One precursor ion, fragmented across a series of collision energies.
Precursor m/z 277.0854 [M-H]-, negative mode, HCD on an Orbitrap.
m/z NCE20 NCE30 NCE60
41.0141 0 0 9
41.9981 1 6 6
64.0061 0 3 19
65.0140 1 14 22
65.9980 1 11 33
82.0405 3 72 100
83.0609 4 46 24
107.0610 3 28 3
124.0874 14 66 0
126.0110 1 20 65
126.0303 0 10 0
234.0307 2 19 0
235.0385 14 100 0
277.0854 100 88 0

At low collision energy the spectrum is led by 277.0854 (C13H14ClN4O-); at high energy, 82.0405 (C3H4N3-) takes over.
fragments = 235.0385 C10H8ClN4O-; 234.0307 C10H7ClN4O-; 126.0110 C6H5ClN-; 124.0874 C6H10N3-; 107.0610 C6H7N2-; 82.0405 C3H4N3-; 65.0140 C3HN2-; 64.0061 C3N2-
formula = C13H15ClN4O
smiles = n1cc(C(=O)Nc2ccc(Cl)cc2)c(N)n1C(C)C
